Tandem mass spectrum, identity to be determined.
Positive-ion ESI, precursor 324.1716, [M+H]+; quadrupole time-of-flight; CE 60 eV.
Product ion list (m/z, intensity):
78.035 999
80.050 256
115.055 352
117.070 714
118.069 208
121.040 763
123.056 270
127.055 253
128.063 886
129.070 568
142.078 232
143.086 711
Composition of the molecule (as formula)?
C19H21N3O2
Structure, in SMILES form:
CC(C)c1ccc2c(c1)C(NC(=O)c1ccc(C(N)=O)nc1)CC2
